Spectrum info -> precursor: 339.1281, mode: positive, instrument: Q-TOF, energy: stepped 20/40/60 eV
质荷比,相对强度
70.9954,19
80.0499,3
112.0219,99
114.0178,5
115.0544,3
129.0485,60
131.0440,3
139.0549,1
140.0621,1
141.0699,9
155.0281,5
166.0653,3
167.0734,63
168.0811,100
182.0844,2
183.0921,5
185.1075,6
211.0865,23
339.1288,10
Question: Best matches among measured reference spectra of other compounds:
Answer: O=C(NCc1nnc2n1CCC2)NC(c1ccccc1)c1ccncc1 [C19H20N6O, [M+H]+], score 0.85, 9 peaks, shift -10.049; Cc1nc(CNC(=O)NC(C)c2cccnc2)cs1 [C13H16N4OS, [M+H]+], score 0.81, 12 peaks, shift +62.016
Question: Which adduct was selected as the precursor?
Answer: [M+H]+
Question: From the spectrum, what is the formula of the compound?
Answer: C18H18N4OS
Question: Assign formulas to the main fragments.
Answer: 168.0811 C12H10N+; 167.0734 C12H9N+; 112.0219 C5H6NS+
Question: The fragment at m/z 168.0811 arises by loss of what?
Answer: C6H9N3OS
Question: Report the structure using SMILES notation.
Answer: Cc1nc(CNC(=O)NC(c2ccccc2)c2ccncc2)cs1
